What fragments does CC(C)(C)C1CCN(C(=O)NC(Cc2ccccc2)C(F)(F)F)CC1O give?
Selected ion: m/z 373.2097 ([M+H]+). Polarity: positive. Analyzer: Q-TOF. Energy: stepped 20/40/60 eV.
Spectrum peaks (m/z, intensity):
ProductMz & RA \\
140.1437 & 100 \\
373.2102 & 44 \\
355.1994 & 35 \\
184.1335 & 12 \\
166.1230 & 4 \\
128.0709 & 4 \\
97.1017 & 3 \\
84.0814 & 3 \\
109.0452 & 2 \\
158.1543 & 2 \\
